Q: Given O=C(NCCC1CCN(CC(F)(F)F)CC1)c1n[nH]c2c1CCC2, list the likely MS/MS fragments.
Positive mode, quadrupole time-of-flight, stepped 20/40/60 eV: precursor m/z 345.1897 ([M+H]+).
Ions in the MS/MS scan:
77.039 ... 5.7
112.037 ... 3.5
135.056 ... 100.0
194.116 ... 22.6
345.191 ... 60.8
Ion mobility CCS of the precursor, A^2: 174.6
